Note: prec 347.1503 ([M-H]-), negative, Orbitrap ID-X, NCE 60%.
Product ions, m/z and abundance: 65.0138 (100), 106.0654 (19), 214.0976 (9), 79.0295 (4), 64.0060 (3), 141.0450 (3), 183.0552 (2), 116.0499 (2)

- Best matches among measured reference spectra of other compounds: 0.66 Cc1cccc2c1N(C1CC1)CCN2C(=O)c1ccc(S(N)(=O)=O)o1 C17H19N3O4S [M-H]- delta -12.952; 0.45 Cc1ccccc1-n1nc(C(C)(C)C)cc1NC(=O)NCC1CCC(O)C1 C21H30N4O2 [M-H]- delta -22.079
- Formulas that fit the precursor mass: C15H28F4S2 (+2.1 ppm), C16H25FO7 (-2.5 ppm), C20H20N4O2 (-3.0 ppm), C13H20N10S (-5.0 ppm); 34 CHNOPSFCl formulas within 5 ppm
- What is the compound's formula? C20H20N4O2
- Fragmentation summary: 214.0976 C12H12N3O-, 106.0654 C7H8N-, 79.0295 C4H3N2-
- Index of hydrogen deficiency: 13
- Structure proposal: Cc1ccccc1NC(=O)c1cc(C(=O)Nc2ccccc2C)n(C)n1
